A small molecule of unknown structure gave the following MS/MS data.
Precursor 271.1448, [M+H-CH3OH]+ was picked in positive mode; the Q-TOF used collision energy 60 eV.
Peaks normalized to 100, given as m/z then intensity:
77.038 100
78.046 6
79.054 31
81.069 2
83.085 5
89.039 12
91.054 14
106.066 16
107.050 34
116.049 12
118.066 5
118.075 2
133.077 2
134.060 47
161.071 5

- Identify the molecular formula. C17H22N2O3
- Structure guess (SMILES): COc1cc(C)ccc1OCc1noc(C2CCCCC2)n1
- What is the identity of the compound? 5-cyclohexyl-3-[(2-methoxy-4-methylphenoxy)methyl]-1,2,4-oxadiazole
